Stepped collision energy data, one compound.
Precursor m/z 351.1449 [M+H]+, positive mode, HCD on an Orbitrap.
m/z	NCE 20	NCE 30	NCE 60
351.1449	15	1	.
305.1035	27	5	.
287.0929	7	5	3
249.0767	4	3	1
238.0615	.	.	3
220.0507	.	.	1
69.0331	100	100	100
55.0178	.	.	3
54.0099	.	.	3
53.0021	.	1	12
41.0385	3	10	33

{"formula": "C19H18N4O3", "smiles": "C=C(C)C(=O)Nc1cccc(-c2ncnc3[nH]cc(C(=O)OCC)c23)c1", "name": "JAK3-IN-6"}
